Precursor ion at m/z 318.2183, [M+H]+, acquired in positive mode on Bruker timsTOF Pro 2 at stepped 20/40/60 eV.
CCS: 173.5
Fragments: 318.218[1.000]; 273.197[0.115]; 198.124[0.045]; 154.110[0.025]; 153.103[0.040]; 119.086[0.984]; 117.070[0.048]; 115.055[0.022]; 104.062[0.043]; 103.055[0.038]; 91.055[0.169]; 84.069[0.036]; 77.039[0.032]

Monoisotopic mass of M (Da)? 317.2103. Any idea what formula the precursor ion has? C18H28N3O2+. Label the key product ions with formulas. 273.197 C17H25N2O+; 198.124 C9H16N3O2+; 119.086 C9H11+; 117.070 C9H9+; 91.055 C7H7+. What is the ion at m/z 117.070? C9H9+. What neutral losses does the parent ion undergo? CH3NO (formamide (or NH3 + CO)) to 273.197. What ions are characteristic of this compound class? 91.055 = benzyl/tropylium; 77.039 = phenyl. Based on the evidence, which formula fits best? C18H27N3O2. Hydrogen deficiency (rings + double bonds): 7. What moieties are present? amide; tertiary amine; benzene ring; piperazine. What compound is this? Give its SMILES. C1CN(Cc2cc(C)ccc2C)CCN1C1(C(N)=O)CCOC1.
